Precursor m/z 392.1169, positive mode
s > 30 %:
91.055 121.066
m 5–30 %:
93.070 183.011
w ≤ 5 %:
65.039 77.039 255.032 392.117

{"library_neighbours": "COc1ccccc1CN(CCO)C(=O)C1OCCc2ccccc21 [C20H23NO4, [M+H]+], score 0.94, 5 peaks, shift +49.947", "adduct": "[M+H]+", "neutral_mass": "391.1090", "candidate_formulas": "C19H21NO6S (+1.7 ppm), C28H13N3 (-3.4 ppm), C11H17F4N5O6 (-4.8 ppm), C11H22FN3O9S (+9.1 ppm), C13H17F3N7O2P (-9.5 ppm); 136 CHNOPSFCl formulas within 10 ppm", "formula": "C19H21NO6S", "smiles": "COc1ccccc1CNC(=O)CCS(=O)(=O)c1ccc2c(c1)OCCO2", "instrument": "Bruker timsTOF Pro 2", "collision_energy": "stepped 20/40/60 eV", "ccs": "194.9"}
